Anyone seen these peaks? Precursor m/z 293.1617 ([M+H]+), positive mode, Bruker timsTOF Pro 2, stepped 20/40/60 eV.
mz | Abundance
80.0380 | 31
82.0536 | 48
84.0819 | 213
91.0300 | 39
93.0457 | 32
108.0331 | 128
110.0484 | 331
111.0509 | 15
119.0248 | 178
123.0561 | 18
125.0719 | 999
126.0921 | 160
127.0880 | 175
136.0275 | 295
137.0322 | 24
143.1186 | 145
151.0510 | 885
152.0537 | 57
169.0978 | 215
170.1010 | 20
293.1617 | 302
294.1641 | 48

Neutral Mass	292.1535
Formula	C14H20N4O3
Groups	amide, methoxy, urea, pyridine, piperidine
Smiles	COc1ccc(NC(=O)NC2CCN(C(C)=O)CC2)cn1
